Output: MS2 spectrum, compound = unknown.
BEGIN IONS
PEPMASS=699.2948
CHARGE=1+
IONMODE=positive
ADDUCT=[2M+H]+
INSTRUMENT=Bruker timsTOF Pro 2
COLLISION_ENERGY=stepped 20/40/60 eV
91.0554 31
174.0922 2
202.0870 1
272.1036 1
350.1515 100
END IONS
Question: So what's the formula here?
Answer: C20H19N3O3
Question: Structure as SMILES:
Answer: O=C1CC(c2nc(-c3cccc(OC)c3)no2)CN1Cc1ccccc1
